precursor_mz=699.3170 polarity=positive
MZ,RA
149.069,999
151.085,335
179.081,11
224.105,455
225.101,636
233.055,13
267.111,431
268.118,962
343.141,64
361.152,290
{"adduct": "[2M+Na]+", "formula": "C20H22N2O3", "precursor_ion": "C40H44N4NaO6+", "smiles": "NC(=O)C1CCCN(C(=O)C(Oc2ccccc2)c2ccccc2)C1", "instrument": "Bruker timsTOF Pro 2", "collision_energy": "60 eV", "ccs": "259.9"}
